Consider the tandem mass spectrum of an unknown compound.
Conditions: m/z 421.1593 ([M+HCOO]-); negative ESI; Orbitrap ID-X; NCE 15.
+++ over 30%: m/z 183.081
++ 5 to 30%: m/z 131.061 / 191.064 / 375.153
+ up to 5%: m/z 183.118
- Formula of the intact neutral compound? C23H24N2OS
- Which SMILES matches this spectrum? Cc1ccccc1NC(S)=NCCOc1ccccc1Cc1ccccc1
